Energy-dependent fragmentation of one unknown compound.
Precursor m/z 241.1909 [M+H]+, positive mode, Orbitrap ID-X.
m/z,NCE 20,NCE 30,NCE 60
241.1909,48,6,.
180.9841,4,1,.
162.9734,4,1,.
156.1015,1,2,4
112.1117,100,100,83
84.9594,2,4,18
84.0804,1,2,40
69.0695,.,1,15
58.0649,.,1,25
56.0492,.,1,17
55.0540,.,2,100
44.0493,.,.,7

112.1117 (C7H14N+) rules the low-energy spectrum, and 55.0540 (C4H7+) rules the high-energy one.
FRAGMENTS: 112.1117 C7H14N+; 84.0804 C5H10N+; 69.0695 C5H9+; 58.0649 C3H8N+; 56.0492 C3H6N+; 55.0540 C4H7+
FORMULA: C13H24N2O2
SMILES: CCN1CCC(N2CCC(C(=O)O)CC2)CC1
